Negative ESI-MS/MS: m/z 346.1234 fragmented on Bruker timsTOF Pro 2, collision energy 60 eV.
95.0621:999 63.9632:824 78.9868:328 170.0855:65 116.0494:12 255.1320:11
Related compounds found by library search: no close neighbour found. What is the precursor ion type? [M-H]-. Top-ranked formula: C17H21N3O3S. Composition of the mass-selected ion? C17H20N3O3S-. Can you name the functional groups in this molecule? amide, sulfone, benzene ring, pyrazole. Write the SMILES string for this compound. Cc1cc(C)n(Cc2ccc(C(=O)NC3CCS(=O)(=O)C3)cc2)n1.
